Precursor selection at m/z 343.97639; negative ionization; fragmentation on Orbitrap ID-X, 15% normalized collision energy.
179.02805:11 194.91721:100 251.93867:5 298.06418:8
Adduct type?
[M-H]-
From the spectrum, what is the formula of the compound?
C13H10Cl3N3O2
Can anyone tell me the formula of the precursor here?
C13H9Cl3N3O2-
Detected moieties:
amide; benzene ring; aryl chloride
Proposed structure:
O=C(COc1c(Cl)cc(Cl)cc1Cl)NN=Cc1ccc[nH]1
